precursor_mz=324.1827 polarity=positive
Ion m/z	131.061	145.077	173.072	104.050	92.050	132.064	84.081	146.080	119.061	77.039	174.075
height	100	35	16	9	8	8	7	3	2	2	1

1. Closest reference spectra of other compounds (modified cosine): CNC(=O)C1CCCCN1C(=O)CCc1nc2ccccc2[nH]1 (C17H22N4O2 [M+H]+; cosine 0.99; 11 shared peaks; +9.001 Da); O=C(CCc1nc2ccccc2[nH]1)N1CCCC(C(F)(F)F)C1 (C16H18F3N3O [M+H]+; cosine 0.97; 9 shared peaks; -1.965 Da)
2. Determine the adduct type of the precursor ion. [M+H]+
3. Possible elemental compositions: C18H21N5O (+2.5 ppm), C10H22F5N5O (+3.0 ppm), C13H27FN3O3P (-6.1 ppm), C16H31Cl2NO (-8.8 ppm); 22 CHNOPSFCl formulas within 10 ppm
4. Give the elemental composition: C18H21N5O
5. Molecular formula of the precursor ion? C18H22N5O+
6. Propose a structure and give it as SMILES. c12ccccc1[nH]c(CCC(=O)N1CCCC(n3cccn3)C1)n2
7. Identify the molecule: 3-(1H-1,3-benzodiazol-2-yl)-1-[3-(1H-pyrazol-1-yl)piperidin-1-yl]propan-1-one
8. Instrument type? Bruker timsTOF Pro 2
9. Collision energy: 60 eV
10. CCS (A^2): 174.9
